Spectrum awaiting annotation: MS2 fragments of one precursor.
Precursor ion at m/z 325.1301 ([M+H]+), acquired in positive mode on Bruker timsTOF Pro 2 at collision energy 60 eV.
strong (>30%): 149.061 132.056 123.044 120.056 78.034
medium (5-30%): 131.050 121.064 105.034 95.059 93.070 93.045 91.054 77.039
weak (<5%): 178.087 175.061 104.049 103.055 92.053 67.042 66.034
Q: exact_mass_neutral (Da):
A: 324.1222
Q: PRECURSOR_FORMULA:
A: C17H17N4O3+
Q: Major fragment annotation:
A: 149.061 C9H9O2+; 132.056 C7H6N3+; 123.044 C7H7O2+; 121.064 C8H9O+; 120.056 C6H6N3+; 105.034 C7H5O+; 91.054 C7H7+; 77.039 C6H5+
Q: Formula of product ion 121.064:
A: C8H9O+
Q: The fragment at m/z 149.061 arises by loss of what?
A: C8H8N4O
Q: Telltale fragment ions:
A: 91.054 = benzyl/tropylium, 77.039 = phenyl
Q: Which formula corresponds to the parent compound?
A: C17H16N4O3
Q: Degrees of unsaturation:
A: 12
Q: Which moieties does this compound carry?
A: amide; benzene ring; pyridine
Q: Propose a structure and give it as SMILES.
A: O=C(Cc1ccc2c(c1)OCCO2)NCc1nnc2ccccn12
